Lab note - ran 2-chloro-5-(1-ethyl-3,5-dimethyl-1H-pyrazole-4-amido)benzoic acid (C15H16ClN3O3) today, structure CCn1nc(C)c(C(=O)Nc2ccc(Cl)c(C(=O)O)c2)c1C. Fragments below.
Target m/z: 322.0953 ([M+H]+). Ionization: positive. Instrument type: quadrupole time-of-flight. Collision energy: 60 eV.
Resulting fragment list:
170.001 (7) <C7H5ClNO2+>, 151.087 (10) <C8H11N2O+>, 134.025 (6) <C7H4NO2+>, 123.995 (5) <C6H3ClN+>, 123.056 (100) <C6H7N2O+>
109.077 (3) <C6H9N2+>, 106.029 (9) <C6H4NO+>, 99.000 (7), 97.077 (21) <C5H9N2+>, 95.061 (3) <C5H7N2+>
82.030 (5), 78.035 (3) <C5H4N+>
